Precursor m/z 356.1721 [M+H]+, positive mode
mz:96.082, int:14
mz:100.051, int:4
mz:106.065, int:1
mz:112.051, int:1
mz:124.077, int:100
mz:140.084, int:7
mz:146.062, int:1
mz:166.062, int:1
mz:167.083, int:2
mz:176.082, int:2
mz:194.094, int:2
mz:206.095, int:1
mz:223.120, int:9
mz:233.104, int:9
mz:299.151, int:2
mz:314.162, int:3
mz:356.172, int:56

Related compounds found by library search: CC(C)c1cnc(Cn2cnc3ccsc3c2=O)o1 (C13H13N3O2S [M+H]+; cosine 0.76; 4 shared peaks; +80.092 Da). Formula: C18H21N5O3. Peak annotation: 233.104 C11H13N4O2+; 124.077 C7H10NO+; 96.082 C6H10N+. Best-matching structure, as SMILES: Cc1ccc(N2N=C(C(=O)NC3CC(=O)N(C4CC4)C3)NCC2=O)cc1. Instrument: Bruker timsTOF Pro 2. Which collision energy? 20 eV. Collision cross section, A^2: 197.5.
